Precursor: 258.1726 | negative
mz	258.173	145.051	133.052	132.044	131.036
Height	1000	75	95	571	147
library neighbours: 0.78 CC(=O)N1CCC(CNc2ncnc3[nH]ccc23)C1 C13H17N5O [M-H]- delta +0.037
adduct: [M-H]-
neutral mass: 259.1797
formula: C14H21N5
smiles: CCCN1CCC(CNc2nccc3[nH]cnc23)C1
instrument: Orbitrap ID-X
collision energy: stepped or merged NCE 20/45/60
